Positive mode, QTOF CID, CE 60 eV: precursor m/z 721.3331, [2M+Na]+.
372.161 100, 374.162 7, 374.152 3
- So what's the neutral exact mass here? 349.1712
- Predicted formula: C19H27NO3S
- Molecular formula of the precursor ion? C38H54N2NaO6S2+
